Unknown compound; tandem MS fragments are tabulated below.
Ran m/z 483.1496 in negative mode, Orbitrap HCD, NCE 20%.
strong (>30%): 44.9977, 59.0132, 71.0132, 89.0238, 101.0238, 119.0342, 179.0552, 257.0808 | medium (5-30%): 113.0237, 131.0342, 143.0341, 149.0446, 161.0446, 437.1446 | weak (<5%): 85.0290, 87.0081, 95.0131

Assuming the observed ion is [M+HCOO]-, M is 483.1496 - 44.9982 = 438.1514 Da.
Got 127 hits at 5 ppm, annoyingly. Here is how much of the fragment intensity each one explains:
C20H21F3N4O4 -0.2 ppm, 96%
C18H18N10O4 +0.3 ppm, 96%
C22H27FO6S +0.4 ppm, 96%
C11H23F4N8O4P -0.5 ppm, 96%
C21H26O10 -2.7 ppm, 96%
Result: C21H26O10 (-2.7 ppm, RDBE 9). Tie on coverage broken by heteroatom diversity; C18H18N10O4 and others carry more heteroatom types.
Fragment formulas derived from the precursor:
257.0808 C15H13O4-, loss of C7H14O8
179.0552 C6H11O6-, loss of C16H16O6
119.0342 C4H7O4-, loss of C18H20O8
89.0238 C3H5O3-, loss of C19H22O9
59.0132 C2H3O2-, loss of C20H24O10; acetate or sugar cross-ring ion
Candidate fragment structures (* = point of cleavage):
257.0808 *C1Cc2c(cc3oc(C)cc(=O)c3c2O)OC1(C)C
179.0552 *OC1OC(CO)C(O)C(O)C1O
119.0342 *OC(CO)C(O)C(*)O
Biosynthetic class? Polyketides / Chromanes
Solution: sec-o-Glucosylhamaudol (C21H26O10), SMILES Cc1cc(=O)c2c(O)c3c(cc2o1)OC(C)(C)C(OC1OC(CO)C(O)C(O)C1O)C3.
Configuration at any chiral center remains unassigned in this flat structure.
